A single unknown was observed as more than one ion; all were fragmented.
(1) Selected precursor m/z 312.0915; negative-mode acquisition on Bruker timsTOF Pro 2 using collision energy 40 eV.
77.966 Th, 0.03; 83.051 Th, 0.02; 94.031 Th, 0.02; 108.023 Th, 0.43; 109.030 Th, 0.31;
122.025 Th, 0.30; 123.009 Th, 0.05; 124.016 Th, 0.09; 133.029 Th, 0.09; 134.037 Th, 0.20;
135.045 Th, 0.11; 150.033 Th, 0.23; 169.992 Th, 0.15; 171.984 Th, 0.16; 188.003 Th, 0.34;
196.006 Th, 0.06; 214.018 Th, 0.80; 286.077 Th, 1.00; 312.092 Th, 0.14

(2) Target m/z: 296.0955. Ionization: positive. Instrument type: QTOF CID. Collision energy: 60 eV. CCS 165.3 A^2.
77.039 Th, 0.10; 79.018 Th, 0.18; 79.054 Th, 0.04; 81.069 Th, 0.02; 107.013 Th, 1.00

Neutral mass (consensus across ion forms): 313.0988 from 312.0915 as [M-H]-; 313.0988 from 296.0955 as [M+H-H2O]+
{"formula": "C14H19NO5S", "fragments": "from the [M-H]- precursor, 286.077 C12H16NO5S-, 214.018 C8H8NO4S-, 188.003 C6H6NO4S-, 109.030 C6H5O2-, 108.023 C6H4O2-", "smiles": "O=S(=O)(NCC1CCCC1O)c1cccc2c1OCCO2"}
